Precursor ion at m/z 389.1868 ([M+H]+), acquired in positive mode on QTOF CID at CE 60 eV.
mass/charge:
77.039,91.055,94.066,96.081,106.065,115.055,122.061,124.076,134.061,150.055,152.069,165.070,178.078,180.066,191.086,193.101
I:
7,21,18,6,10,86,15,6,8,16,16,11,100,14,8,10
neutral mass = 388.1787
precursor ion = C24H25N2O3+
fragments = 178.078 C14H10+; 150.055 C8H8NO2+; 115.055 C9H7+; 94.066 C6H8N+; 91.055 C7H7+
diagnostic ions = 91.055 = benzyl/tropylium
formula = C24H24N2O3
rdbe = 14
groups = amide; benzene ring
smiles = C1CC(c2nc(C(=O)N3Cc4ccccc4C(c4ccccc4)C3)co2)CCO1
name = 2-[2-(oxan-4-yl)-1,3-oxazole-4-carbonyl]-4-phenyl-1,2,3,4-tetrahydroisoquinoline
